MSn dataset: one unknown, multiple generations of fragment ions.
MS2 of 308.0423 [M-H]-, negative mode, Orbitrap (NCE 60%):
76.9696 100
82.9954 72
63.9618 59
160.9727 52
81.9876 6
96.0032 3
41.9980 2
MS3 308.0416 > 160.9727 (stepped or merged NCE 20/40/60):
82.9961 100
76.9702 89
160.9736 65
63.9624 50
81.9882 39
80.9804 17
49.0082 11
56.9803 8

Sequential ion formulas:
C14H14NO3S2- -(C9H9NO)-> C5H5O2S2-
Give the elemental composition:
C14H15NO3S2
Structure, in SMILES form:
c1csc(S(=O)(=O)CC(=O)NCCc2ccccc2)c1
